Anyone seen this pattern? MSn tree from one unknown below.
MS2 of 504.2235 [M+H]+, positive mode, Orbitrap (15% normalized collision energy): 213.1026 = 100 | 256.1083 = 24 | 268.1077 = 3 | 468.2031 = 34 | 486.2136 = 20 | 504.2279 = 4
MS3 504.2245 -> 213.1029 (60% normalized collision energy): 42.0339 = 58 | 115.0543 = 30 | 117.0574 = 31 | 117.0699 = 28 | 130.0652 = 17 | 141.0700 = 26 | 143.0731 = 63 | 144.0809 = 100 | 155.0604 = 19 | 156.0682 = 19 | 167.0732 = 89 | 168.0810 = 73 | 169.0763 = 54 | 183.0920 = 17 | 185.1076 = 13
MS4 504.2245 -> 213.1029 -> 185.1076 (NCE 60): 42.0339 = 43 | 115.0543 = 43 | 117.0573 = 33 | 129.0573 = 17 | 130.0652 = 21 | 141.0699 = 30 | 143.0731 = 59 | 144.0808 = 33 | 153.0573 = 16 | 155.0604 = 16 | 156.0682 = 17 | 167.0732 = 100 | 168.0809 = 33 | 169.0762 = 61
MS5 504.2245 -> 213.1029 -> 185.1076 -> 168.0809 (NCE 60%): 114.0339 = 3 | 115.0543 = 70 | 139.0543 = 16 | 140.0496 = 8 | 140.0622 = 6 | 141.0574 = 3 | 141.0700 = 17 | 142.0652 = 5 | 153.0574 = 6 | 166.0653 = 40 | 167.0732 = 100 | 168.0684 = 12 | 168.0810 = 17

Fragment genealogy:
C27H30N5O5+ -(C14H17N3O4)-> C13H13N2O+ -(CO)-> C12H13N2+ -(H3N)-> C12H10N+
{"formula": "C27H29N5O5", "class": "Diazanaphthalenes / Benzodiazines", "smiles": "c1cccc2c1C(O)(CC1C(=O)NC(O)(C(C)C)c3nc4ccccc4c(=O)n31)C1NC(C)(C)C(=O)N21", "name": "Scequinadoline I", "reported_from": "Pseudallescheria boydii"}
